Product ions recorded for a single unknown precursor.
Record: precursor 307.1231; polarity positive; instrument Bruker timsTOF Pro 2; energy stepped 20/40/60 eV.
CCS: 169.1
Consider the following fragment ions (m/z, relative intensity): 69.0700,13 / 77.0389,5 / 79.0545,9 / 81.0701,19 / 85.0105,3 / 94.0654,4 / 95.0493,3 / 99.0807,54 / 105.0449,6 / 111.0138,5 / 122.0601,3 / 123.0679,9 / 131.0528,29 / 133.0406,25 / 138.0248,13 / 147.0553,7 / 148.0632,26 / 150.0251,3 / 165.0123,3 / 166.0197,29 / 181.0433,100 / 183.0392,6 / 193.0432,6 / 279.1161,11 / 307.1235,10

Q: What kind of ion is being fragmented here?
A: [M+H]+
Q: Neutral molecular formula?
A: C14H18N4O2S
Q: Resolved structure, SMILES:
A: COc1ccc(-n2nnnc2SCC2CCOCC2)cc1
